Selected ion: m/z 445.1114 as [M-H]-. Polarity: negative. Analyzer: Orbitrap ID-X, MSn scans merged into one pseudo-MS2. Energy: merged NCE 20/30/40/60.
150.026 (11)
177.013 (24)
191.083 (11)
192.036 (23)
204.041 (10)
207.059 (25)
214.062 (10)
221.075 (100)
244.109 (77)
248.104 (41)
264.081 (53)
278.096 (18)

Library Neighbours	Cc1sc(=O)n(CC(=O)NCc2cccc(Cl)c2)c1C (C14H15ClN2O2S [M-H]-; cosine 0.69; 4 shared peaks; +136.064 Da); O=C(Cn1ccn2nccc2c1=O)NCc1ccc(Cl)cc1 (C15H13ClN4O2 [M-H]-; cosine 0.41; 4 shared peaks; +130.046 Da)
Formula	C21H23ClN4O3S
Smiles	CCCc1cnc2c(c1SCC(=O)NCc1ccccc1Cl)c(=O)n(C)c(=O)n2C
